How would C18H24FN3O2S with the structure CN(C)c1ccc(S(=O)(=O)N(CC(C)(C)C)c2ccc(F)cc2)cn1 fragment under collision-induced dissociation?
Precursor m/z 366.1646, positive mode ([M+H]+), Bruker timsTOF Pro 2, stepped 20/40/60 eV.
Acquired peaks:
m=366.165;h=100,
m=296.087;h=5,
m=187.054;h=9,
m=124.056;h=8,
m=122.084;h=90,
m=121.077;h=23,
m=107.061;h=7,
m=94.066;h=5
CCS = 188.7
